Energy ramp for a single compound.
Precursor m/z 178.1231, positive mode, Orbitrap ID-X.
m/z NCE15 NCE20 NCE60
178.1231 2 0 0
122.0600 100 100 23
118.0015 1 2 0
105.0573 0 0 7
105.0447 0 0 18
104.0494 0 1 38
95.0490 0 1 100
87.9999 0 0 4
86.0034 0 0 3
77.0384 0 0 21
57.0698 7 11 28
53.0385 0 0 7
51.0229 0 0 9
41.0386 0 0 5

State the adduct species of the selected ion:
[M+H]+
Write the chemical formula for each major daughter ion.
122.0600 C7H8NO+; 104.0494 C7H6N+; 77.0384 C6H5+; 57.0698 C4H9+
Neutral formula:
C11H15NO
Compound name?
n-tert-butyl-alpha-phenylnitrone
Enter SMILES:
CC(C)(C)[N+]([O-])=Cc1ccccc1
